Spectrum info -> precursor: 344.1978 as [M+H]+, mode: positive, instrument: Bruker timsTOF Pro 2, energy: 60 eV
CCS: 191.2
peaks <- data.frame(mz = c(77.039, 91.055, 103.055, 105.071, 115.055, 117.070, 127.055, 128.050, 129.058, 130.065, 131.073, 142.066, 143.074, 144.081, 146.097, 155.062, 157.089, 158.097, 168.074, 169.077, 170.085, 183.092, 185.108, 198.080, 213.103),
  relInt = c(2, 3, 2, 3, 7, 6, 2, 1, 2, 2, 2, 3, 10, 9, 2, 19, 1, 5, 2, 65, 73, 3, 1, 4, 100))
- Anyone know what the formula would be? C19H25N3O3
- Equivalents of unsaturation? 9
- Canonical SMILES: Cc1cc(C)cc(-n2nc(C(=O)NC3(CO)CCOCC3)cc2C)c1
